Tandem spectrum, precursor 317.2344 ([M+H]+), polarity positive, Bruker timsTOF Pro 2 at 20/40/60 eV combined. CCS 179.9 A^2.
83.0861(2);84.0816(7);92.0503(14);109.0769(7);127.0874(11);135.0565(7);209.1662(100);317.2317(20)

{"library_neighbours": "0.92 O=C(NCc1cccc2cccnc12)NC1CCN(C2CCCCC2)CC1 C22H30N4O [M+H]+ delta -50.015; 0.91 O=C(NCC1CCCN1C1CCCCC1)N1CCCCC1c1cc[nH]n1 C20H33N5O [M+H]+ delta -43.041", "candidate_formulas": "C15H29FN4O2 (-1.0 ppm), C18H28N4O (+2.6 ppm), C16H33N2O2P (-2.7 ppm), C18H36S2 (+4.0 ppm); 10 CHNOPSFCl formulas within 10 ppm", "formula": "C18H28N4O", "precursor_ion": "C18H29N4O+", "fragments": "209.1662 C12H21N2O+; 135.0565 C7H7N2O+; 127.0874 C6H11N2O+; 109.0769 C6H9N2+; 92.0503 C6H6N+; 84.0816 C5H10N+", "diagnostic_ions": "84.0816 = tetrahydropyridinium (piperidine type)", "rdbe": "7", "smiles": "C(=O)(NCc1ccccn1)NC1CCN(C2CCCCC2)CC1"}
